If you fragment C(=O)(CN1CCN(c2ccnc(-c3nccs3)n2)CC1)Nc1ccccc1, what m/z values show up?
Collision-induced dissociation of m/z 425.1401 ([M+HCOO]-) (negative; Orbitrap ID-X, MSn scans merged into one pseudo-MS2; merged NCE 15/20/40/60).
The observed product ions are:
**Abundant (>30%)** 92.050,177.024,379.134
**Less abundant (5-30%)** 44.998,82.030,92.025,260.097
